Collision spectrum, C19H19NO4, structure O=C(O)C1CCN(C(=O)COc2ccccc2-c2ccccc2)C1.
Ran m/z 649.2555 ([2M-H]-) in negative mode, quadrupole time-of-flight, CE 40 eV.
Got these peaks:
> 30 %: 324.1245 [C19H18NO4-]. 5–30 %: 169.0660 [C12H9O-] / 226.0871 [C14H12NO2-]. ≤ 5 %: 114.0557 [C5H8NO2-] / 222.1289 [C16H16N-] / 280.1343 [C18H18NO2-].
Collision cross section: 249.4
